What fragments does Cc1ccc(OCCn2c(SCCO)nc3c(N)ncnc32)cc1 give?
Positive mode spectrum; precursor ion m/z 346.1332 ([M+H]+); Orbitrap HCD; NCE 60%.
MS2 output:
high (above 30% of base peak): [194.0497]
mid (5-30%): [168.0341, 167.0262, 180.0341]
low (below 5%): [91.0542, 166.0185, 107.0855, 178.0727, 206.1041, 208.0657, 212.0606, 135.0805]
